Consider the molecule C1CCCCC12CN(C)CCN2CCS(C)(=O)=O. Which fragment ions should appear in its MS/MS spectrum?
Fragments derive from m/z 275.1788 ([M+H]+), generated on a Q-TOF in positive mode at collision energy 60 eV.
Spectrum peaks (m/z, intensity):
masses = [67.055, 70.065, 77.039, 78.985, 91.055, 93.070, 94.066, 95.017, 95.086, 96.081, 107.016, 108.081, 122.096, 124.113, 126.129, 150.058]
heights = [49, 40, 25, 70, 20, 27, 11, 13, 100, 24, 19, 20, 11, 15, 12, 23]
annotation = ["C5H7+", "C4H8N+", "C6H5+", "CH3O2S+", "C7H7+", "C7H9+", "C6H8N+", "C2H7O2S+", "C7H11+", "C6H10N+", "C3H7O2S+", "C7H10N+", "C8H12N+", "C8H14N+", "C8H16N+", "C5H12NO2S+"]
